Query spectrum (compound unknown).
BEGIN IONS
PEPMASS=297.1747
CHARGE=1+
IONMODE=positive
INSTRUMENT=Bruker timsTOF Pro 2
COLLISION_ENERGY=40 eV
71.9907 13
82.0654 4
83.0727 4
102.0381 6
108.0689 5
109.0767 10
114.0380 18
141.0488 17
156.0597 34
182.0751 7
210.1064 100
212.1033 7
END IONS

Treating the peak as [M+H]+ leaves a neutral of 297.1747 - 1.0073 = 296.1674 Da.
At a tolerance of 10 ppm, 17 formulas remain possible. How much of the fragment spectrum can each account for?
C14H24N4OS +1.2 ppm, 97%
C12H26FN2O3P +3.1 ppm, 82%
C11H22F2N4O3 +4.8 ppm, 82%
C16H25ClN2O +6.4 ppm, 81%
C15H25N2O2P +7.0 ppm, 81%
Best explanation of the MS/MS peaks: C14H24N4OS (+1.2 ppm, RDBE 5).
Reading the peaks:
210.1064 C10H16N3S+, loss of morpholine (C4H9NO)
182.0751 C8H12N3S+, loss of C6H13NO
156.0597 C6H10N3S+, loss of C8H15NO
141.0488 C6H9N2S+, loss of C8H16N2O
109.0767 C6H9N2+, loss of C8H16N2OS
108.0689 C6H8N2+, loss of C8H17N2OS
82.0654 C5H8N+, loss of C9H17N3OS
Rough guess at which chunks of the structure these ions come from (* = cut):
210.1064 *CC1CCCN1c1nc(C(C)C)ns1
156.0597 *CN(*)c1nc(C(C)C)ns1
82.0654 *CC1CCCN1*
The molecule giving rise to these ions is CC(C)c1nsc(N2CCCC2CN2CCOCC2)n1 (C14H24N4OS).
